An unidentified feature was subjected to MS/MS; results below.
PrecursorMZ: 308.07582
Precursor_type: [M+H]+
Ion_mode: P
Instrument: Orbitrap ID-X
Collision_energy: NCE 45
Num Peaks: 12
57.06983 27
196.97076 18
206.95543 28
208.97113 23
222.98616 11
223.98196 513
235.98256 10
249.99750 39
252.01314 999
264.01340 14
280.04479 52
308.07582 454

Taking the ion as [M+H]+, the neutral mass is 308.07582 - 1.0073 = 307.0685 Da.
Allowing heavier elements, C14H18BrN3 fits at +0.4 ppm (RDBE 7).
Reading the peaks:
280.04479 C12H15BrN3+, loss of ethylene (C2H4)
252.01314 C10H11BrN3+, loss of butene (C4H8)
249.99750 C10H9BrN3+, loss of C4H10
223.98196 C8H7BrN3+, loss of C6H12
Which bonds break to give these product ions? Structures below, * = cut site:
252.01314 *N(CC)c1ncnc2ccc(Br)cc12
249.99750 *N(CC)c1ncnc2ccc(Br)cc12
223.98196 *N(*)c1ncnc2ccc(Br)cc12
Structure: CCN(CCCC)c1ncnc2ccc(Br)cc12 (C14H18BrN3).
Isomeric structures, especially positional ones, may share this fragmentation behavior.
